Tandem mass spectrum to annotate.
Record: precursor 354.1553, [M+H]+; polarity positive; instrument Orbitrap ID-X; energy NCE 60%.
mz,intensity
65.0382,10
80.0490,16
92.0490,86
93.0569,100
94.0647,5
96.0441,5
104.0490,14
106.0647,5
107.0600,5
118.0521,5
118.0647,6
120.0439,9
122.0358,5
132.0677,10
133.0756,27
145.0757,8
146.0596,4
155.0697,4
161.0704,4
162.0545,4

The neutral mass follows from [M+H]+ as 354.1553 - 1.0073 = 353.1480 Da.
Even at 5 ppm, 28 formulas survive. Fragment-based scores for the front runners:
C13H20ClN9O +0.3 ppm, 97%
C12H20N9O2P +0.8 ppm, 99%
C13H19F4N5O2 +1.5 ppm, 93%
C18H19N5O3 -2.2 ppm, 100%
C16H18F3N5O +4.8 ppm, 96%
The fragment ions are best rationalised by C18H19N5O3 (delta -2.2 ppm, RDBE 12).
Subformula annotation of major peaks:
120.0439 C7H6NO+, loss of C11H14N4O2
106.0647 C7H8N+, loss of C11H12N4O3
104.0490 C7H6N+, loss of C11H14N4O3
94.0647 C6H8N+, loss of C12H12N4O3
93.0569 C6H7N+, loss of C12H13N4O3
92.0490 C6H6N+, loss of C12H14N4O3
80.0490 C5H6N+, loss of C13H14N4O3
Which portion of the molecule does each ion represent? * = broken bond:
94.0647 *Cc1ccncc1
93.0569 *Cc1ccncc1
92.0490 *Cc1ccncc1
80.0490 *c1ccncc1
Spectrum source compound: c1cnccc1Cn1nnc(C(=O)Nc2cc(OC)cc(OC)c2)c1C, C18H19N5O3.
